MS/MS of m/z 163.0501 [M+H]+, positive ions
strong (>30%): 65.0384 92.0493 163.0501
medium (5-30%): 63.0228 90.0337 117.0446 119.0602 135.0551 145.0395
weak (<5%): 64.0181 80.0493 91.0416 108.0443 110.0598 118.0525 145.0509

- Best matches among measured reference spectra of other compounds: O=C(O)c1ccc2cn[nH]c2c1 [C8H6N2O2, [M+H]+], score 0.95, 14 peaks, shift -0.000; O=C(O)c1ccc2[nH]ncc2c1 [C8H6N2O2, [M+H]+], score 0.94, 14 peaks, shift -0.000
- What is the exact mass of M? 162.0429
- Which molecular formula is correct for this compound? C8H6N2O2
- Annotate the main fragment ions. 145.0395 C8H5N2O+, 135.0551 C7H7N2O+, 119.0602 C7H7N2+, 117.0446 C7H5N2+
- What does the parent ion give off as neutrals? H2O (water) to 145.0395, CO (carbon monoxide) to 135.0551, CO2 (carbon dioxide) to 119.0602, CH2O2 (formic acid (or H2O + CO)) to 117.0446
- Which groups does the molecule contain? carboxylic acid; benzene ring; pyrazole
- Record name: 1H-Indazole-4-carboxylic Acid
- Structure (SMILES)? O=C(O)c1cccc2[nH]ncc12
- MS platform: Orbitrap ID-X, MSn scans merged into one pseudo-MS2
- Which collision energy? stepped or merged NCE 20/40/45/60
